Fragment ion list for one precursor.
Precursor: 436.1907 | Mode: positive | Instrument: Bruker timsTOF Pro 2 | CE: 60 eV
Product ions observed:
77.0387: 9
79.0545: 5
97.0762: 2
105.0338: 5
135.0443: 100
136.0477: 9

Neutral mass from [M+H]+: 436.1907 - 1.0073 = 435.1834 Da.
There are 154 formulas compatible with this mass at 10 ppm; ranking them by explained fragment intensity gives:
C14H29N9O3S2 -0.1 ppm, 100%
C19H23F2N7O3 +0.9 ppm, 100%
C16H28Cl2FN9 +1.3 ppm, 100%
C21H29N3O5S +1.5 ppm, 100%
C13H25N9O8 +1.9 ppm, 100%
C13H25N9O8 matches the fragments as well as C21H29N3O5S; still, the formula is C21H29N3O5S (+1.5 ppm, RDBE 9).
MS2 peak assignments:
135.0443 C8H7O2+, loss of C13H23N3O3S; methylenedioxybenzyl or methoxybenzoyl
105.0338 C7H5O+, loss of C14H25N3O4S
79.0545 C6H7+, loss of C15H23N3O5S
77.0387 C6H5+, loss of C15H25N3O5S; phenyl
The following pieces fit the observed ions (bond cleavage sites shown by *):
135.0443 *Cc1ccc2c(c1)OCO2
ID: O=C(CN1CCN(Cc2ccc3c(c2)OCO3)CC1)N(C1CC1)C1CCS(=O)(=O)C1  FORMULA: C21H29N3O5S
